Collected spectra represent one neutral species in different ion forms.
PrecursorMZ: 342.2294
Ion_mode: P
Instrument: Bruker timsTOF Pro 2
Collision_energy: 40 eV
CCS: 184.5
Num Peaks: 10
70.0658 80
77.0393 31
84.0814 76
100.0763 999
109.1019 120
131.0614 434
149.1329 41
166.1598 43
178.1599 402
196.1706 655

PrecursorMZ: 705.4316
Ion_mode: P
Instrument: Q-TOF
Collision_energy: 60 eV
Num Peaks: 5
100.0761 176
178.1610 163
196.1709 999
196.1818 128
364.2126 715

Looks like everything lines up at 341.2221 from 342.2294 as [M+H]+; 341.2212 from 705.4316 as [2M+Na]+ neutral.
{"formula": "C19H27N5O", "fragments": "from the [M+H]+ precursor, 196.1706 C12H22NO+, 178.1599 C12H20N+, 109.1019 C8H13+, 84.0814 C5H10N+, 70.0658 C4H8N+", "smiles": "CC1(O)CCCCC1C1CCCN1Cc1nnnn1-c1ccccc1"}
